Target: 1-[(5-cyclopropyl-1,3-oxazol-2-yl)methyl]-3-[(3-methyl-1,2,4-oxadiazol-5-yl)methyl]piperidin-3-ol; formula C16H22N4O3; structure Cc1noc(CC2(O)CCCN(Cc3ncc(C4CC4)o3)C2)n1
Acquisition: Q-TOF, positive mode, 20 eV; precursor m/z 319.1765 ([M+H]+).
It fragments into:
mz	Rel. Int.	assignment
319.177	1.00	C16H23N4O3+
210.124	0.88	C10H16N3O2+
122.061	0.61	C7H8NO+
301.167	0.29	C16H21N4O2+
112.077	0.03	C6H10NO+
192.114	0.03	C10H14N3O+
221.130	0.02	C12H17N2O2+
